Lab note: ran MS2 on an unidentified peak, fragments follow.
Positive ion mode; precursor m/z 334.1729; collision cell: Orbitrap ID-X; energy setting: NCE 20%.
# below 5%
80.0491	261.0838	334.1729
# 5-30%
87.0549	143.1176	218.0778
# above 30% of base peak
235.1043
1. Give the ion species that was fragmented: [M+H]+
2. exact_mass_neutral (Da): 333.1653
3. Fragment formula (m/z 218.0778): C13H10F2N+
4. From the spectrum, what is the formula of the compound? C18H21F2N3O
5. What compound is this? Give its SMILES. c1(F)cc(C2c3cccn3CCN2C(=O)NC(C)(C)C)ccc1F
